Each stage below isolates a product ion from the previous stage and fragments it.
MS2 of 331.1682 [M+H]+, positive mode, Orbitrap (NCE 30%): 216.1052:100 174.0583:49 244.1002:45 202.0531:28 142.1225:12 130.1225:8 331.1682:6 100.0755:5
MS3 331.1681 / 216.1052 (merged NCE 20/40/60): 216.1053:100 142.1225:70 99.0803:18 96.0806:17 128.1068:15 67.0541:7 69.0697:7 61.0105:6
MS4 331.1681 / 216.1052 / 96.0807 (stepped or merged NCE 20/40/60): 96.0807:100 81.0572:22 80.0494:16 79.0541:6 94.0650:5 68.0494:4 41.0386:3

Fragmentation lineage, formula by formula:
C15H27N2O4S+, minus C5H9NO2 gives C10H18NO2S+, minus C4H8O2S gives C6H10N+
1. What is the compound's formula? C15H26N2O4S
2. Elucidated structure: COC1CN(C(=O)CSCC(=O)N2CCOCC2)CCC1C
